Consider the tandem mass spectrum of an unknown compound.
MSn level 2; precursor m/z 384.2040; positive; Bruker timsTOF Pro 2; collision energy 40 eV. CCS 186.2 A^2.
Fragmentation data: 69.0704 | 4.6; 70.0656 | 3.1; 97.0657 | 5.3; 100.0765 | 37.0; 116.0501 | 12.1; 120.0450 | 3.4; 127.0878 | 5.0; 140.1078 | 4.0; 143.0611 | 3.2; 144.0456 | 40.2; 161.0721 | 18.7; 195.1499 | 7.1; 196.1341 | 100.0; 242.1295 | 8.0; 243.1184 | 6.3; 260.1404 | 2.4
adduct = [M+H]+
neutral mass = 383.1957
fragments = 196.1341 C11H18NO2+; 144.0456 C9H6NO+; 100.0765 C5H10NO+
diagnostic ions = 100.0765 = methylene-morpholinium
formula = C20H25N5O3
rdbe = 11
smiles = C(CC(=C)C)C(=O)N1CCOCC1CNC(=O)c1ccccc1-n1ccnn1
